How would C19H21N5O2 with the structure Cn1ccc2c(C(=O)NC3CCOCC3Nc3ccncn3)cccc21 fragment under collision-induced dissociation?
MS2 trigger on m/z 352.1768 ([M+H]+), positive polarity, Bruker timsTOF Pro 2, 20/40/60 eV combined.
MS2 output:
mz: 77.0389, int: 4 C6H5+; mz: 96.0564, int: 3 C4H6N3+; mz: 103.0550, int: 9; mz: 108.0565, int: 4 C5H6N3+; mz: 128.0502, int: 3 C9H6N+;
mz: 130.0660, int: 52 C9H8N+; mz: 158.0609, int: 100 C10H8NO+; mz: 178.0982, int: 6 C9H12N3O+; mz: 334.1662, int: 5 C19H20N5O+; mz: 352.1774, int: 44 C19H22N5O2+
Collision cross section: 190.9
